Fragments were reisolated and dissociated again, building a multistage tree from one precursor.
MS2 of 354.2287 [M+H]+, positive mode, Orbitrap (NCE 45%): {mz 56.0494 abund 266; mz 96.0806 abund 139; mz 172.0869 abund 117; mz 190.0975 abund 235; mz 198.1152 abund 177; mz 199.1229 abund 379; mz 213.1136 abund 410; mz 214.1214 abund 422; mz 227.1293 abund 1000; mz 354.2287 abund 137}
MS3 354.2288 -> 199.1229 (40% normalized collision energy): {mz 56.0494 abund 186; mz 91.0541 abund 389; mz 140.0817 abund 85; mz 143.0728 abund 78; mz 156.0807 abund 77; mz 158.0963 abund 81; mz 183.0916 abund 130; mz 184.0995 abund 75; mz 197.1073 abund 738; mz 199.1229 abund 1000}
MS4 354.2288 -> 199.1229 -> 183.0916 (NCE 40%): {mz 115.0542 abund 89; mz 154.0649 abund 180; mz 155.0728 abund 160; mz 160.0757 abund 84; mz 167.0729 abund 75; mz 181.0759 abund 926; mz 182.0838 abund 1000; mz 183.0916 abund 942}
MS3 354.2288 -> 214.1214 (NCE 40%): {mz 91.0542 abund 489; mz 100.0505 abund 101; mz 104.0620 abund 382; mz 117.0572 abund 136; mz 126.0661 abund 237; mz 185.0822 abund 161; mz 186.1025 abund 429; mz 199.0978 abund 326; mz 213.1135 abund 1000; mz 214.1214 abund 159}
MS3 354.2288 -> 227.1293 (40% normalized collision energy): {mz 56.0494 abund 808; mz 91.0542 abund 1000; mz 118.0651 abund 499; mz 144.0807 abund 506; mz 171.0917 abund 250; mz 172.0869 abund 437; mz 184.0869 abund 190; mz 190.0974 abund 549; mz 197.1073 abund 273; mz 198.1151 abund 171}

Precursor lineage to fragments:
C20H28N5O+ -(C8H14NO)-> C12H14N4+
C20H28N5O+ -(C7H13NO)-> C13H15N4+
- Give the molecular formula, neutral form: C20H27N5O
- Enter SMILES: CC1CCCCN1C(=O)CN1CCn2c(Cc3ccccc3)nnc2C1
